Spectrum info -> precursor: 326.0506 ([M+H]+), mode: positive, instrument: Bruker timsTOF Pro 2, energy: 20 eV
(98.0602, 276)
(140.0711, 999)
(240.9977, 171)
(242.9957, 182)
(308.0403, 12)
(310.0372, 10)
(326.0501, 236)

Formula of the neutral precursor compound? C13H16BrN3O2. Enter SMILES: Cc1nc(NC(=O)CCN2CCCC2=O)ccc1Br.
